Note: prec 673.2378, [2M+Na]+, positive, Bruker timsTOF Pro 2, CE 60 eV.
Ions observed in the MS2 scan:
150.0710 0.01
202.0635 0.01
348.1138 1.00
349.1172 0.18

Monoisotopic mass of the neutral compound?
325.1238
Looking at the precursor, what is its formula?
C30H34F4N6NaO6+
Candidate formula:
C15H17F2N3O3
How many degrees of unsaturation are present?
8
What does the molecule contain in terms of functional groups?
amide, lactam, alcohol, tertiary amine, benzene ring, pyrrolidine
What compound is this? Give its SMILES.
O=C(CN1CC(F)(F)CC1CO)N1CC(=O)Nc2ccccc21
